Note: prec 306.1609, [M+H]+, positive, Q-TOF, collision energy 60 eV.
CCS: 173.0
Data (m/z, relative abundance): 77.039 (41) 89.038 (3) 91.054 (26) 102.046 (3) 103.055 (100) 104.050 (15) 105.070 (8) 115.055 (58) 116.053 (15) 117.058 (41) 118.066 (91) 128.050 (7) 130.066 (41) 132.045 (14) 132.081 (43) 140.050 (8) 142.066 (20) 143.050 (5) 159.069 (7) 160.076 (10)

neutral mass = 305.1528
fragments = 132.081 C9H10N+; 130.066 C9H8N+; 118.066 C8H8N+; 117.058 C8H7N+; 115.055 C9H7+; 103.055 C8H7+; 91.054 C7H7+; 77.039 C6H5+
formula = C19H19N3O
rdbe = 12
groups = lactam, secondary amine, nitrile, benzene ring
smiles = c1cccc2c1C(CNC(C)c1cccc(C#N)c1)CC(=O)N2
